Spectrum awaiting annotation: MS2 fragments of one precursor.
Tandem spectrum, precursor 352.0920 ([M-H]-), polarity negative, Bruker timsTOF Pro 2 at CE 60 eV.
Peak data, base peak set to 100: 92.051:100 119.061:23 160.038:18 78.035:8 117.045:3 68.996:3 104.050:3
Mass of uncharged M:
353.0987
Suggest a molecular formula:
C16H14F3N3O3
Which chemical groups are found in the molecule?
carboxylic acid; amide; pyridine; trifluoromethyl
Structure, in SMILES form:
Cc1nc(C(F)(F)F)ccc1C(=O)NC(Cc1ccncc1)C(=O)O
